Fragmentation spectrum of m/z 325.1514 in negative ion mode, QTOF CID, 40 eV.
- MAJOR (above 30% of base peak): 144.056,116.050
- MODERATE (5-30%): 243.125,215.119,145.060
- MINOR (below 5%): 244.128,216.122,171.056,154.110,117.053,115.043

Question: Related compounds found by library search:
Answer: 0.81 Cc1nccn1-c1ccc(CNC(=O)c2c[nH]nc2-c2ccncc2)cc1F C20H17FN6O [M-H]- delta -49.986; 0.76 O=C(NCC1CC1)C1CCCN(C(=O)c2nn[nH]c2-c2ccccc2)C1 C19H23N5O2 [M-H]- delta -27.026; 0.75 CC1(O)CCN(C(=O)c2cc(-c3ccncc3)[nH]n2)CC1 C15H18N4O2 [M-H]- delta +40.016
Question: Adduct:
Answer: [M-H]-
Question: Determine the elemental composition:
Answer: C15H18N8O
Question: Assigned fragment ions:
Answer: 243.125 C13H15N4O-; 144.056 C8H6N3-
Question: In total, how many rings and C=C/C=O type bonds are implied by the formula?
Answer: 11
Question: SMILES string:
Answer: CC(C)CN(Cc1nnn[nH]1)C(=O)c1ccc(-n2ccnn2)cc1
Question: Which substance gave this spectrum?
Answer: N-(2-methylpropyl)-N-[(1H-1,2,3,4-tetrazol-5-yl)methyl]-4-(1H-1,2,3-triazol-1-yl)benzamide
